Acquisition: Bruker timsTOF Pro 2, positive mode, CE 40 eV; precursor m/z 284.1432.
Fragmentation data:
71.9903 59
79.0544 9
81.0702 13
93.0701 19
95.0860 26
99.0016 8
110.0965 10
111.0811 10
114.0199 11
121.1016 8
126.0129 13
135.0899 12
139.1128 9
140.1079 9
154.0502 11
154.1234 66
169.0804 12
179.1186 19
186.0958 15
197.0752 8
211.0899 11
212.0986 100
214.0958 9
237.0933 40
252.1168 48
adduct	[M+H]+
neutral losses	CH4O (methanol) to 252.1168
formula	C13H21N3O2S
smiles	O(C)Cc1nsc(N2CCC3(CCOCC3)C2C)n1
